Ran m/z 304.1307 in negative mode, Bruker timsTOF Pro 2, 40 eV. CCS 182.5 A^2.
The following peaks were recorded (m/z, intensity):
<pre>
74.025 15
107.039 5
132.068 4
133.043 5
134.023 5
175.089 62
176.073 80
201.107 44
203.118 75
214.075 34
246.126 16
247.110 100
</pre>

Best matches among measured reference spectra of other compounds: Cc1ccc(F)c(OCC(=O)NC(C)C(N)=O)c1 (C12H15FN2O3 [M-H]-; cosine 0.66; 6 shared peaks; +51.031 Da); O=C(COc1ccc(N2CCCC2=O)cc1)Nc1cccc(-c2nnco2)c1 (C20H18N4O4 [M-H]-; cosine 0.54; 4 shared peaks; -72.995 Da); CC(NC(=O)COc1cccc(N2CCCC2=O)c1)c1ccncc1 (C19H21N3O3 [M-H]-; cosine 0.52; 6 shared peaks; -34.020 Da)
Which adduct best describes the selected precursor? [M-H]-
Possible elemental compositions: C15H19N3O4 (+1.4 ppm), C8H16F5N7 (-2.5 ppm), C11H23F3NO3P (+4.0 ppm), C13H24FN3S2 (-5.2 ppm), C15H22ClF2NO (+7.1 ppm); 26 CHNOPSFCl formulas within 10 ppm
What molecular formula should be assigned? C15H19N3O4
Elemental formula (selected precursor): C15H18N3O4-
Determine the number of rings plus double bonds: 8
Canonical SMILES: CC(NC(=O)COc1ccc(N2CCCC2=O)cc1)C(N)=O
Give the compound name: 2-{2-[4-(2-oxopyrrolidin-1-yl)phenoxy]acetamido}propanamide
